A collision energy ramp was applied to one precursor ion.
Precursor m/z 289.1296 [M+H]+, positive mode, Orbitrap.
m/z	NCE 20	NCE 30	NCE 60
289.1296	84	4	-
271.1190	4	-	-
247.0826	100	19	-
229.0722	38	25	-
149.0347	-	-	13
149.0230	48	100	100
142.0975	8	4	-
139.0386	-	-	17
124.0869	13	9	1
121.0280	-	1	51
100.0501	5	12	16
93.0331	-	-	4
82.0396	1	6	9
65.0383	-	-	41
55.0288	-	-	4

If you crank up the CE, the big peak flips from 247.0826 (C11H11N4O3+) to 149.0230 (C8H5O3+).
{"formula": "C14H16N4O3", "smiles": "N(Cc1ncnn1C(C)C)C(=O)c1cccc(C(=O)O)c1"}
